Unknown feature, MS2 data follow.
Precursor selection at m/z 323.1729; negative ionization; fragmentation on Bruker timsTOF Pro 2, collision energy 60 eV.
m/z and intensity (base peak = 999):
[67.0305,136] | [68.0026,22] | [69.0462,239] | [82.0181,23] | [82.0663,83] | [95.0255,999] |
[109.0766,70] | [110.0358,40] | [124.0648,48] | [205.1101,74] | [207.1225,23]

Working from [M-H]-: M = 323.1729 + 1.0073 = 324.1802 Da.
Formula: C15H24N4O4, +1.3 ppm, RDBE 6 (one of 27 candidates at 10 ppm).
Fragment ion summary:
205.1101 C10H13N4O-, loss of C5H10O3
95.0255 C4H3N2O-, loss of C11H20N2O3
82.0663 C5H8N-, loss of C10H15N3O4
69.0462 C3H5N2-, loss of C12H18N2O4
67.0305 C3H3N2-, loss of C12H20N2O4
In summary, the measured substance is CCCc1noc(CN2CCN(C3(C(=O)O)CCOC3)CC2)n1, of composition C15H24N4O4.
